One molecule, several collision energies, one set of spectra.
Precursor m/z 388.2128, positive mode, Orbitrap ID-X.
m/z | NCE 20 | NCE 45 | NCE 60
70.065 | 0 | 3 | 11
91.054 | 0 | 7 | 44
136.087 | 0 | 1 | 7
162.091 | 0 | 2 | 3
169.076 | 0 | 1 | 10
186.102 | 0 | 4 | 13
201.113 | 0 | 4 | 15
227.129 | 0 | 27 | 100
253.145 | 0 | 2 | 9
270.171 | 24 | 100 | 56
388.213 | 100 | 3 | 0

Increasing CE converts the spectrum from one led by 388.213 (C23H26N5O+) to one led by 227.129 (C13H15N4+).
- PRECURSOR_TYPE: [M+H]+
- Which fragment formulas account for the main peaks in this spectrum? 270.171 C15H20N5+; 227.129 C13H15N4+; 201.113 C11H13N4+; 186.102 C11H12N3+; 91.054 C7H7+; 70.065 C4H8N+
- Anyone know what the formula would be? C23H25N5O
- 2D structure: c1(CC(=O)N2CCN(c3ccc(Nc4ccc(C)cc4)nn3)CC2)ccccc1
